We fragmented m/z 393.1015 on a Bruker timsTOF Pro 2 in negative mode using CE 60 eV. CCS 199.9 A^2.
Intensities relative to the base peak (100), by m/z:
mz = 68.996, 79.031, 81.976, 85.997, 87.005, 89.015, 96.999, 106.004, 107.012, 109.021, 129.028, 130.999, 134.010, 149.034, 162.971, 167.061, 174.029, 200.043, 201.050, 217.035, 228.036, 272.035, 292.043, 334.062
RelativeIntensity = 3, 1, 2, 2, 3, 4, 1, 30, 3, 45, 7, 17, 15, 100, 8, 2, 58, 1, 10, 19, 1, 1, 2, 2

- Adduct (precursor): [M-H]-
- Molecular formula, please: C18H17F3N4OS
- Assigned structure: CC(C)c1sc(NC(=O)c2cn(C)nc2C(F)(F)F)nc1-c1ccccc1
